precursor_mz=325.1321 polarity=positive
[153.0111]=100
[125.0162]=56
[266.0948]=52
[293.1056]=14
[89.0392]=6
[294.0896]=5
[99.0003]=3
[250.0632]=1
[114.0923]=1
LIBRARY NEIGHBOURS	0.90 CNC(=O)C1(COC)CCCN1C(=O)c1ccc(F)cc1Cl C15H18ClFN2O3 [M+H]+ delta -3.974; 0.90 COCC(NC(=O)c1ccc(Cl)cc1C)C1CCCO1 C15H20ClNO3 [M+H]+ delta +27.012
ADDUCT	[M+H]+
NEUTRAL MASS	324.1241
FORMULA	C16H21ClN2O3
GROUPS	amide, methoxy, benzene ring, pyrrolidine, aryl chloride
SMILES	CNC(=O)C1(COC)CCCN1C(=O)c1cccc(Cl)c1C
NAME	1-(3-chloro-2-methylbenzoyl)-2-(methoxymethyl)-N-methylpyrrolidine-2-carboxamide
INSTRUMENT	Bruker timsTOF Pro 2
COLLISION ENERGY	stepped 20/40/60 eV
CCS	172.5
